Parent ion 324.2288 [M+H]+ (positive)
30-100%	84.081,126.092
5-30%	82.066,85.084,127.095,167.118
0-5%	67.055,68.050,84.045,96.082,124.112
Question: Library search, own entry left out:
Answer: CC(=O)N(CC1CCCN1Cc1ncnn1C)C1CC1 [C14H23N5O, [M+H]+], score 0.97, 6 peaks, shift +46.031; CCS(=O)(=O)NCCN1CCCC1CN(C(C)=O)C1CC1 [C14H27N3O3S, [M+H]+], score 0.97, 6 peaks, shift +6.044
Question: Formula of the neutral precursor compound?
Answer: C17H29N3O3
Question: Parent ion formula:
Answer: C17H30N3O3+
Question: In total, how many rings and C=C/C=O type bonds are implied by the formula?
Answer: 5
Question: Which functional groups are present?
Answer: amide; methoxy; urea; pyrrolidine
Question: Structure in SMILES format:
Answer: COC1(CNC(=O)N2CCCC2CN(C(C)=O)C2CC2)CCC1
Question: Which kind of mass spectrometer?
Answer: Bruker timsTOF Pro 2
Question: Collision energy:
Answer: 60 eV
Question: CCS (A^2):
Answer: 178.3
